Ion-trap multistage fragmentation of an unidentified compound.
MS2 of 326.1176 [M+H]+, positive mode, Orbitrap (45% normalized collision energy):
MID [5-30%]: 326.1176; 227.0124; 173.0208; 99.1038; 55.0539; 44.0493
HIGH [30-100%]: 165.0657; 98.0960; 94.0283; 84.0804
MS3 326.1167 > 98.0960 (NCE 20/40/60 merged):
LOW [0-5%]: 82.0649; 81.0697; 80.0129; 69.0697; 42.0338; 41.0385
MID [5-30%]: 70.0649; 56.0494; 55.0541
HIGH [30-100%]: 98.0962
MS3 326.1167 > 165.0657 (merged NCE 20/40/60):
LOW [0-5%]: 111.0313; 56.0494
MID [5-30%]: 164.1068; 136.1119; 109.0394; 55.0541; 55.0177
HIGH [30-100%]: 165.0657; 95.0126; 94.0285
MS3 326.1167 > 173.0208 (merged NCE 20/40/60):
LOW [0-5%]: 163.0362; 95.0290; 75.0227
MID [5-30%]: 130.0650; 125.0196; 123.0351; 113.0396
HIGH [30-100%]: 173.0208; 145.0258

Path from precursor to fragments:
C14H20N3O4S+ -(C8H8N2O4S)-> C6H12N+
C14H20N3O4S+ -(C6H11NO2S)-> C8H9N2O2+
{"formula": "C14H19N3O4S", "name": "1-{[5-(5-ETHYL-1,3,4-OXADIAZOL-2-YL)FURAN-2-YL]SULFONYL}-3-METHYLPIPERIDINE", "smiles": "CCc1nnc(-c2ccc(S(=O)(=O)N3CCCC(C)C3)o2)o1"}
